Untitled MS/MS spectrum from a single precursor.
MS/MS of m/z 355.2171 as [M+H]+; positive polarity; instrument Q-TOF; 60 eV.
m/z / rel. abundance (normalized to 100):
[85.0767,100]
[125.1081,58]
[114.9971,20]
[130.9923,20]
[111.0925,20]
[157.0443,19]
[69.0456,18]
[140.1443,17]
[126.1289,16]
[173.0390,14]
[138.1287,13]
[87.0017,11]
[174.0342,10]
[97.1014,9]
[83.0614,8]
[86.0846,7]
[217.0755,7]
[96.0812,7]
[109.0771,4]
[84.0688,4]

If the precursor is [M+H]+, then M = 355.2171 - 1.0073 = 354.2098 Da.
34 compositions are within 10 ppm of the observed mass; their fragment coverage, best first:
C17H30N4O2S +2.5 ppm, 98%
C12H31ClN8S +4.9 ppm, 94%
C10H27FN10OS +6.8 ppm, 89%
C15H32FN2O4P +4.1 ppm, 86%
C17H27F5N2 +1.1 ppm, 85%
No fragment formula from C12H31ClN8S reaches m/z 130.9923, yet C17H30N4O2S explains it as C3H3N2O2S+.
Preferred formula C17H30N4O2S -- +2.5 ppm, RDBE 5, strongest fragment support.
Subformula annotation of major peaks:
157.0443 C6H9N2OS+, loss of C11H22N2O
130.9923 C3H3N2O2S+, loss of C14H28N2
125.1081 C7H13N2+, loss of C10H18N2O2S
114.9971 C3H3N2OS+, loss of C14H28N2O
111.0925 C6H11N2+, loss of C11H20N2O2S
85.0767 C4H9N2+, loss of C13H22N2O2S
69.0456 C3H5N2+, loss of C14H26N2O2S
For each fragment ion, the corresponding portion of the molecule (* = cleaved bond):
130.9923 *n1cnc(S(*)(=O)=O)c1
111.0925 *c1cn(C(C)C)cn1
85.0767 *N1CCN(*)CC1
69.0456 *c1cn(*)cn1
Structure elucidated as CC1CCC(N2CCN(S(=O)(=O)c3cn(C(C)C)cn3)CC2)CC1; its formula is C17H30N4O2S.
